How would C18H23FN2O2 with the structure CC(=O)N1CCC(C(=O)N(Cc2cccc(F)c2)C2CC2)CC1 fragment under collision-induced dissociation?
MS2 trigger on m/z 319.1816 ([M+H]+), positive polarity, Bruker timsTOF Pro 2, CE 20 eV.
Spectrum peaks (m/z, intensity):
strong (>30%): 112.0762 154.0870 166.1032 319.1824
medium (5-30%): 84.0808 109.0451 126.0918 167.1115 209.1295
weak (<5%): 150.0919 277.1718
CCS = 168.3
